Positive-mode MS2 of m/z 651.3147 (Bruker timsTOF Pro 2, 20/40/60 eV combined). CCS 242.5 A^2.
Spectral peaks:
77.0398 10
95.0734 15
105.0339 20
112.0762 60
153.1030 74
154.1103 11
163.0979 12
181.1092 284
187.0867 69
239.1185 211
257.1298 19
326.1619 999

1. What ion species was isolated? [2M+H]+
2. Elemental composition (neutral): C17H19N5O2
3. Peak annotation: 326.1619 C17H20N5O2+; 239.1185 C15H15N2O+; 187.0867 C11H11N2O+; 181.1092 C8H13N4O+; 153.1030 C8H13N2O+
4. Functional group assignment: alcohol; tertiary amine; benzene ring; pyrrolidine
5. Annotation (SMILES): OC1(Cn2ccnn2)CCN(Cc2cc(-c3ccccc3)on2)C1
